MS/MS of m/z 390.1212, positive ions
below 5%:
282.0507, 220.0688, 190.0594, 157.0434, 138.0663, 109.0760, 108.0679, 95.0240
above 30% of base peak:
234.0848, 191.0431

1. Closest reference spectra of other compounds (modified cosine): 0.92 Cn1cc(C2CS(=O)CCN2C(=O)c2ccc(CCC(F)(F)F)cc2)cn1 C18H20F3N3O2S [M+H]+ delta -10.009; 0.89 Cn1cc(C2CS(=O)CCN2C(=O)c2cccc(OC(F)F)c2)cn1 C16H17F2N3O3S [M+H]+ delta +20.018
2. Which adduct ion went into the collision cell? [M+H]+
3. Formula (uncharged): C15H18F3N5O2S
4. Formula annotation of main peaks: 234.0848 C9H11F3N3O+, 191.0431 C7H6F3N2O+, 109.0760 C6H9N2+
5. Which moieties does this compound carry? amide, pyrazole, trifluoromethyl
6. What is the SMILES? Cn1cc(C2CS(=O)CCN2C(=O)c2cnn(CCC(F)(F)F)c2)cn1
7. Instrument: Bruker timsTOF Pro 2
8. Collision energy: 40 eV
9. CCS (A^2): 191.2
